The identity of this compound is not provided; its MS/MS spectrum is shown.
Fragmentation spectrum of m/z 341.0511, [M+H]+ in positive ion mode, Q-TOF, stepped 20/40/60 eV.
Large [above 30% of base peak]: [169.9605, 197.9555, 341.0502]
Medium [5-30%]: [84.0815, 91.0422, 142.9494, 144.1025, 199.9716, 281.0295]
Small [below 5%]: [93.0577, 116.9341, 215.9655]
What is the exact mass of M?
340.0423
What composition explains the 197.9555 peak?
C7H5BrNO+
How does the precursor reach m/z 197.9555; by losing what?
C7H13NO2
Molecular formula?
C14H17BrN2O3
Double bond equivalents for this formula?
7
Can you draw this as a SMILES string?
Cc1c(Br)cncc1C(=O)N1CCCCC1CC(=O)O
